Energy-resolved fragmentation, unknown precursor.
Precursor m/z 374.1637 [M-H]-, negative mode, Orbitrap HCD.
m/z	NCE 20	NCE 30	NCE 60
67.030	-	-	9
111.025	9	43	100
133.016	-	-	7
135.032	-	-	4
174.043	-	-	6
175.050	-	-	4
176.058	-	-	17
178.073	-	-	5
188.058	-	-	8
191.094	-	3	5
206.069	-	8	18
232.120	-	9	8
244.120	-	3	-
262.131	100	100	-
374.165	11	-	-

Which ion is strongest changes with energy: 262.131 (C12H16N5O2-) at the low end, 111.025 (C6H4FO-) at the high end.
fragments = 262.131 C12H16N5O2-, 176.058 C7H6N5O-, 111.025 C6H4FO-
formula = C18H22FN5O3
smiles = CC(C)(C)n1ncc2c(=O)[nH]c(NCC(O)COc3ccc(F)cc3)nc21
